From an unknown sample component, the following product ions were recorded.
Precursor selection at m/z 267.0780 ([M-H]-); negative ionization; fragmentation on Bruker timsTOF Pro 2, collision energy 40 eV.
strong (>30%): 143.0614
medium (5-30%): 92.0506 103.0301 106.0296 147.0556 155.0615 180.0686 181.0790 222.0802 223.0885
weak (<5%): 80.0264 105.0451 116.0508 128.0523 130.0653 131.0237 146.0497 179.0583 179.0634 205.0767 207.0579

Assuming [M-H]-, subtracting the adduct gives 267.0780 + 1.0073 = 268.0853 Da for the neutral.
Within 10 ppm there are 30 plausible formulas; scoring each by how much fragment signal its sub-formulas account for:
C15H12N2O3 +1.8 ppm, 99%
C12H13FN2O4 -2.5 ppm, 100%
C9H13N6O2P +5.7 ppm, 99%
C8H9FN8O2 +7.6 ppm, 99%
Coverage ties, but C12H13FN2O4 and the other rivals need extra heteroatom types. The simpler C15H12N2O3 is right (+1.8 ppm; RDBE 11).
Can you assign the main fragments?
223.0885 C14H11N2O-, loss of carbon dioxide (CO2)
222.0802 C14H10N2O-, loss of CHO2
181.0790 C12H9N2-, loss of C3H2O3
155.0615 C10H7N2-, loss of C5H4O3
147.0556 C8H7N2O-, loss of C7H4O2
143.0614 C9H7N2-, loss of C6H4O3
80.0264 C5H4O-, loss of C10H7N2O2
Taken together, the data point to Cc1ccc(-c2nn(-c3ccccc3)cc2C(=O)O)o1 (C15H12N2O3).
